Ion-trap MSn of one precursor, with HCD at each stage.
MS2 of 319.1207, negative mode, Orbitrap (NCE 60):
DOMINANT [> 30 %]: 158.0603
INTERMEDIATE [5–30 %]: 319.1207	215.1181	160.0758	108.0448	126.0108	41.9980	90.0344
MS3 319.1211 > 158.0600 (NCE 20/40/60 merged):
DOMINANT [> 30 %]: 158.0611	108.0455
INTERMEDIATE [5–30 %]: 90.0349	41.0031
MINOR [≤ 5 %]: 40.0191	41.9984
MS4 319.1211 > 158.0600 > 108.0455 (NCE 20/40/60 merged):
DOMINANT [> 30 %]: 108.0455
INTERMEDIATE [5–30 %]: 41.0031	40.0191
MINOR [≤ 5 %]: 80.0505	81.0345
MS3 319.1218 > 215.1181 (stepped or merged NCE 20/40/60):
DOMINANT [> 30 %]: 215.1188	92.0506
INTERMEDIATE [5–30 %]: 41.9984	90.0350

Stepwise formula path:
C17H20ClN2O2- -(C7H12ClNO)-> C10H8NO- -(C4H2)-> C6H6NO-
C17H20ClN2O2- -(C4H5ClO)-> C13H15N2O-
1. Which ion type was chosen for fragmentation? [M-H]-
2. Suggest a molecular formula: C17H21ClN2O2
3. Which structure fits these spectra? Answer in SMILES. O=C(NC1CCCCC1)c1cc(NC(=O)C2CC2)ccc1Cl
